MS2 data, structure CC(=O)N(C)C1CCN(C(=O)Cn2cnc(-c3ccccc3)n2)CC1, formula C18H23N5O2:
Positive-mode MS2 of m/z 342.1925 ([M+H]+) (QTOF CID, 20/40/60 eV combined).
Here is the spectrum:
82.0664 71
84.0822 58
96.0819 29
104.0505 110
114.0559 32
126.0923 26
131.0613 121
158.0722 74
186.0670 72
215.0933 47
217.1091 33
269.1404 88
300.1828 159
342.1945 999
Collision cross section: 181.4
